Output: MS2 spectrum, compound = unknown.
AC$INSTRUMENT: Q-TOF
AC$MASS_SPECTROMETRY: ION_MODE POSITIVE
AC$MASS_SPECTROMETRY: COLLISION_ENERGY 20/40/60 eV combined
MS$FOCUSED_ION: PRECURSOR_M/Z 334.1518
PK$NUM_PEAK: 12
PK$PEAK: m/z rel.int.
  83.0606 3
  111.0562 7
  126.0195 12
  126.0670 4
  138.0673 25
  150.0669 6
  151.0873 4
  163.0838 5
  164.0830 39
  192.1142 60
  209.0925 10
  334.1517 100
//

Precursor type [M+H]+; M(neutral) = 334.1518 - 1.0073 = 333.1445 Da.
Candidates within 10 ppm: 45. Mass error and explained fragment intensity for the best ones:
C12H20FN5O5 -1.0 ppm, 100%
C15H19N5O4 +2.5 ppm, 100%
C13H24N3O5P -2.5 ppm, 100%
C13H16FN9O -5.0 ppm, 100%
C10H20ClN9O2 +5.0 ppm, 100%
Fragment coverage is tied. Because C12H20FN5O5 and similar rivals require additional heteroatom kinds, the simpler C15H19N5O4 is chosen (+2.5 ppm; RDBE 9).
Explained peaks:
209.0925 C10H13N2O3+, loss of C5H7N3O
192.1142 C10H14N3O+, loss of C5H6N2O3
164.0830 C8H10N3O+, loss of C7H10N2O3
151.0873 C8H11N2O+, loss of C7H9N3O3
150.0669 C7H8N3O+, loss of C8H12N2O3
138.0673 C6H8N3O+, loss of C9H12N2O3
126.0670 C5H8N3O+, loss of C10H12N2O3
126.0195 C5H4NO3+, loss of C10H16N4O
111.0562 C5H7N2O+, loss of C10H13N3O3
Which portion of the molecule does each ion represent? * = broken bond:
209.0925 *CCCC(C*)NC(=O)c1cc(OC)no1
192.1142 *C1CCCN(c2nccn(C)c2=O)C1
126.0670 *N(*)c1nccn(C)c1=O
126.0195 *C(=O)c1cc(OC)no1
Everything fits c1c(OC)noc1C(=O)NC1CCCN(c2nccn(C)c2=O)C1, a C15H19N5O4 molecule.
